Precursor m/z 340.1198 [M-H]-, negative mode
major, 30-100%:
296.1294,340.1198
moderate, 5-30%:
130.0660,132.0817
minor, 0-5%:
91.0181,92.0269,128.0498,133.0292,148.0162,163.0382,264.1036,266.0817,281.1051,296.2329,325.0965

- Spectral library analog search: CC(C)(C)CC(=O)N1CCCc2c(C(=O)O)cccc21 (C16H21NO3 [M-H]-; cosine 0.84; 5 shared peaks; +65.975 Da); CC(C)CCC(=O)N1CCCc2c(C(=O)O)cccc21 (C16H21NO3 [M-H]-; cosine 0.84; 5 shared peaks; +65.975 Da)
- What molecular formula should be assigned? C19H19NO5
- State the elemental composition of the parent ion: C19H18NO5-
- Which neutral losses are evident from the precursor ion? CO2 (carbon dioxide) to 296.1294
- Substructures: carboxylic acid; amide; methoxy; benzene ring
- Any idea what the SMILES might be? COc1cccc(C(=O)N2CCCc3c(C(=O)O)cccc32)c1OC
- MS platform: Bruker timsTOF Pro 2
- Energy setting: stepped 20/40/60 eV
- CCS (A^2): 181.5
